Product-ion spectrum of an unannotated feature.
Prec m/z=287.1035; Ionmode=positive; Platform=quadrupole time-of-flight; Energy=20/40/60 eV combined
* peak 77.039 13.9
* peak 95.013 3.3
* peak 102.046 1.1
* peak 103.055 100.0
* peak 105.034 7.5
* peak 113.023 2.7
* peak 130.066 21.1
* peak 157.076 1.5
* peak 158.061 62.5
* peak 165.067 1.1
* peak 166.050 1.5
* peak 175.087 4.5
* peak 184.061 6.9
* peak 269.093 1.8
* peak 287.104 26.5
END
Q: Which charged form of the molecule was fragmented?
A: [M+H]+
Q: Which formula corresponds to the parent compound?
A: C15H14N2O4
Q: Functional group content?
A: carboxylic acid; amide; benzene ring
Q: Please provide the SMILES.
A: O=C(O)C1(C(=O)NCc2coc(-c3ccccc3)n2)CC1
